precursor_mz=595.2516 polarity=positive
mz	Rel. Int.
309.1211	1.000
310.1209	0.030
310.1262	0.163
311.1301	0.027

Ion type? [2M+Na]+
Neutral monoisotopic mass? 286.1317
Based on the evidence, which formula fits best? C16H18N2O3
Ion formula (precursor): C32H36N4NaO6+
Major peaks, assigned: 309.1211 C16H18N2NaO3+
MS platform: Bruker timsTOF Pro 2
Which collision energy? 20 eV
Collision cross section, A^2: 240.2
